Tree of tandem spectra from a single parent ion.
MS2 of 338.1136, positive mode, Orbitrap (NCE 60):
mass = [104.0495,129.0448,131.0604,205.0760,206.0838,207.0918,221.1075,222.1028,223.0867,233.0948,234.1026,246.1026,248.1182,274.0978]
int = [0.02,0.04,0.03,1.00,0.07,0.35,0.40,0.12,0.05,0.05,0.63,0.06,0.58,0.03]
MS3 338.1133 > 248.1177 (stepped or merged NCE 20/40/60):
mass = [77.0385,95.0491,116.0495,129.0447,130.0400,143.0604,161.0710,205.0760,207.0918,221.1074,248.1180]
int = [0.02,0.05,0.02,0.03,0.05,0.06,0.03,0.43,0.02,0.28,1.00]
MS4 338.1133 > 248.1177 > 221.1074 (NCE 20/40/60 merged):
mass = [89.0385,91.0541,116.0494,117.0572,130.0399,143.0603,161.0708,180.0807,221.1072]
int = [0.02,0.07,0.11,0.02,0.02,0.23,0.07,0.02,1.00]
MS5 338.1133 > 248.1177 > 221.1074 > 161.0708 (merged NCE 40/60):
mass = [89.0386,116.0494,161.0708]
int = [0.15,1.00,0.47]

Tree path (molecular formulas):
C18H16N3O4+ -(C2H2O4)-> C16H14N3+ -(CHN)-> C15H13N2+
- Which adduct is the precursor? [M+H]+
- Which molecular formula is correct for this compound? C18H15N3O4
- SMILES: O=C(O)CC(Nc1nc(-c2ccccc2)nc2ccccc12)C(=O)O
